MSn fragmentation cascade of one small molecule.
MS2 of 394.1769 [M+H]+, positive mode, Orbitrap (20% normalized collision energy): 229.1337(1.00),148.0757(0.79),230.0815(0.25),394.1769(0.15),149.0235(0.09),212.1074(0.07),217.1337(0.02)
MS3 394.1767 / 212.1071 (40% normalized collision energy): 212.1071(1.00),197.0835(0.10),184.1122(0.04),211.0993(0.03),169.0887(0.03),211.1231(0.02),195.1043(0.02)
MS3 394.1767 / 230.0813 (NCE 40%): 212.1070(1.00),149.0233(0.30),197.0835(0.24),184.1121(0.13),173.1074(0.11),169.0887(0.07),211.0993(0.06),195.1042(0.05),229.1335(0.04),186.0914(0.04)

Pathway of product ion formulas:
C22H24N3O4+, minus C8H10N2O3 gives C14H14NO+
C22H24N3O4+, minus C9H12N2O gives C13H12NO3+
{"formula": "C22H23N3O4", "class": "Piperidines / N-acylpiperidines", "smiles": "C1CC2(CCN1C(=O)c1ccc3c(c1)OCO3)NC(=O)c1cc(C)ccc1N2C"}
